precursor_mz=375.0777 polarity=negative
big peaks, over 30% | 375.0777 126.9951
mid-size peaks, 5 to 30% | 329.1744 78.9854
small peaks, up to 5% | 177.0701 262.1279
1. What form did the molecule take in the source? [M-H]-
2. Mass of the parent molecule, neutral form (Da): 376.0860
3. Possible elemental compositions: C15H21ClN2O5S (-2.6 ppm), C11H17ClF4N6S (-2.7 ppm), C14H18F5O4P (-3.5 ppm), C24H12F4 (-6.7 ppm); 164 CHNOPSFCl formulas within 10 ppm
4. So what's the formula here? C15H21ClN2O5S
5. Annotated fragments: 126.9951 C6H4ClO-; 78.9854 CH3O2S-
6. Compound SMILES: CC1CN(CCOc2ccc(C(=O)O)cc2Cl)CCN1S(C)(=O)=O
7. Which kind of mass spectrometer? Bruker timsTOF Pro 2
8. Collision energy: 20/40/60 eV combined
9. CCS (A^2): 200.7
